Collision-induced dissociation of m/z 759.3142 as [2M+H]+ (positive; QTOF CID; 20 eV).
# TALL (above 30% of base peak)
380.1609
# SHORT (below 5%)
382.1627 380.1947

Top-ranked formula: C21H21N3O4. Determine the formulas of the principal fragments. 380.1609 C21H22N3O4+.
